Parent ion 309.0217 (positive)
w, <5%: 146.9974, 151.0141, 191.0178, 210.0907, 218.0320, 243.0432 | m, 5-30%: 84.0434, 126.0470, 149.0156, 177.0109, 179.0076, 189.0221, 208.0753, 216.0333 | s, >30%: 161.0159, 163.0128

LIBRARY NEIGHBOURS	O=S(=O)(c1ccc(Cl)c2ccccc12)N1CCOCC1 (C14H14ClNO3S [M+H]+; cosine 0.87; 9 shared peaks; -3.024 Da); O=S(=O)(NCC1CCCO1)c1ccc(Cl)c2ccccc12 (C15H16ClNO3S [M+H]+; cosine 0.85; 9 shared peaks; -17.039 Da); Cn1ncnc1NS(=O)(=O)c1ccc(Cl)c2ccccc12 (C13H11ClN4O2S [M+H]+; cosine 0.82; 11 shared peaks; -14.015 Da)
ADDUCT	[M+H]+
CANDIDATE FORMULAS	C9H16Cl2FO4P (-1.0 ppm), C12H9ClN4O2S (+3.1 ppm), C9H15ClF2O3S2 (+8.1 ppm), C13H4N6O2S (+9.0 ppm); 85 CHNOPSFCl formulas within 10 ppm
FORMULA	C12H9ClN4O2S
FRAGMENTS	161.0159 C10H6Cl+, 126.0470 C10H6+
GROUPS	sulfonamide, benzene ring, aryl chloride
SMILES	O=S(=O)(Nc1nnc[nH]1)c1ccc(Cl)c2ccccc12
INSTRUMENT	Bruker timsTOF Pro 2
COLLISION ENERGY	40 eV
CCS	167.8
